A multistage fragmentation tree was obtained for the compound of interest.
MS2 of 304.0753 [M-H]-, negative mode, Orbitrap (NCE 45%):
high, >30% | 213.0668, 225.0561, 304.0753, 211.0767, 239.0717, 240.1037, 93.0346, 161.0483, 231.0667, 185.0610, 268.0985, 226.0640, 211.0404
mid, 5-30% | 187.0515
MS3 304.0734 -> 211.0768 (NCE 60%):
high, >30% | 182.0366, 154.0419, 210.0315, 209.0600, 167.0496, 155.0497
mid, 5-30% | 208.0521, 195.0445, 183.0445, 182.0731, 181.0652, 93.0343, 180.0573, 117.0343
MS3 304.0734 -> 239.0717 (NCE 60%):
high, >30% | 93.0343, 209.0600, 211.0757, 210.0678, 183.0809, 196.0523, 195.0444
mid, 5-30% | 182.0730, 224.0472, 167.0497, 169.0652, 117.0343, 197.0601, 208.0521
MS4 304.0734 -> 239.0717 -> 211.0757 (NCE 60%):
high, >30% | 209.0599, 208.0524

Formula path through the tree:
C16H15ClNO3- -(C2H4ClNO)-> C14H11O2-
C16H15ClNO3- -(CH4ClN)-> C15H11O3- -(CO)-> C14H11O2-
{"formula": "C16H16ClNO3", "class": "Organoheterocyclic compounds / Benzazepines", "name": "fenoldopam", "smiles": "c1(Cl)c(O)c(O)cc2c1CCNCC2c1ccc(O)cc1"}
